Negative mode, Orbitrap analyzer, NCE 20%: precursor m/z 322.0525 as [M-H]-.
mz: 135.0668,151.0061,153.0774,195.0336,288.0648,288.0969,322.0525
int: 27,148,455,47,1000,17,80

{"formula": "C13H14ClN5OS", "groups": "amide; aniline nitrogen; benzene ring; pyrazole; aryl chloride", "smiles": "Cc1nn(C)cc1C(=O)NNC(=S)Nc1ccc(Cl)cc1", "name": "N-(4-chlorophenyl)-2-[(1,3-dimethyl-1H-pyrazol-4-yl)carbonyl]hydrazinecarbothioamide"}
